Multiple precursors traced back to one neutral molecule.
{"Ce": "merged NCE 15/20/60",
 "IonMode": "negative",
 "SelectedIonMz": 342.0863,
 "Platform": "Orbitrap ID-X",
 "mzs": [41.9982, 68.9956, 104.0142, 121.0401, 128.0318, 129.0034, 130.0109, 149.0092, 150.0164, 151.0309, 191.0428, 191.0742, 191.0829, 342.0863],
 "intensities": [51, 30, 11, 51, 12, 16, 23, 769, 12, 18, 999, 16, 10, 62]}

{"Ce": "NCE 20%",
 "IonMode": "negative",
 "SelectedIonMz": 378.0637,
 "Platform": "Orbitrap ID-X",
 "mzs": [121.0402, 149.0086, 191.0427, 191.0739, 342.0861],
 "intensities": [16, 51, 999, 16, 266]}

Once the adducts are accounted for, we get 343.0936 from 342.0863 as [M-H]-; 343.0943 from 378.0637 as [M+Cl]-.
{"formula": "C15H13F4N3O2", "fragments": "from the [M-H]- precursor, 121.0401 C6H5N2O-, 68.9956 CF3-, 41.9982 CNO-", "smiles": "Cc1ccc(F)cc1NC(=O)C(C)n1nc(C(F)(F)F)ccc1=O"}
